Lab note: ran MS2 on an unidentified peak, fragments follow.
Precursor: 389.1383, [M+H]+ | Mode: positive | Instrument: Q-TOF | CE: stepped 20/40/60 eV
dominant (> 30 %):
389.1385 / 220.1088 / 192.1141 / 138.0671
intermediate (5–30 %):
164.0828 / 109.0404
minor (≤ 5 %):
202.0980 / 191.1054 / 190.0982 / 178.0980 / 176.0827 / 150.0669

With [M+H]+ as the ion type, we get M = 389.1383 - 1.0073 = 388.1310.
Taking C19H21ClN4O3 from the 139 candidates at 10 ppm (+2.1 ppm error, RDBE 11).
Sub-formulas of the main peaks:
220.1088 C11H14N3O2+, loss of C8H8ClNO
190.0982 C10H12N3O+, loss of C9H10ClNO2
176.0827 C9H10N3O+, loss of C10H12ClNO2
138.0671 C6H8N3O+, loss of C13H14ClNO2
109.0404 C5H5N2O+, loss of C14H17ClN2O2
Putative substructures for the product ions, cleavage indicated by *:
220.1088 *C(=O)C1CCN(c2nccc(OC)n2)CC1
190.0982 *C1CCN(c2nccc(OC)n2)CC1
176.0827 *Oc1ccnc(N2CCC(*)CC2)n1
109.0404 *c1nccc(OC)n1
The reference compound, COc1ccnc(N2CCC(C(=O)N3CCOc4c(Cl)cccc43)CC2)n1, has the formula C19H21ClN4O3.
